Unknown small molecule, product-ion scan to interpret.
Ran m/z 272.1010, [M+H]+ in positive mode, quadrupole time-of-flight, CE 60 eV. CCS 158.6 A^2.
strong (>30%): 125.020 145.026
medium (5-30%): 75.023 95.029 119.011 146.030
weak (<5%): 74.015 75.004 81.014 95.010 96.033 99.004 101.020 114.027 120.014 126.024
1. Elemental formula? C12H12F3N3O
2. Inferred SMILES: CC(C)c1nnc(NCc2cc(F)c(F)cc2F)o1
